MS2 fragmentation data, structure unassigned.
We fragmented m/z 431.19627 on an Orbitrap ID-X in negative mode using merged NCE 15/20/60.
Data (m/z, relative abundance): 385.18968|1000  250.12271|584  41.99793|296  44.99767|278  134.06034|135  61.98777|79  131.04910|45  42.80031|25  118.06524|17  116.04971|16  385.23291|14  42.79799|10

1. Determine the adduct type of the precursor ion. [M+HCOO]-
2. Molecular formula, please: C25H26N2O2
3. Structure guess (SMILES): Cc1ccc(CNC(=O)C(Cc2ccccc2)NC(=O)c2ccc(C)cc2)cc1
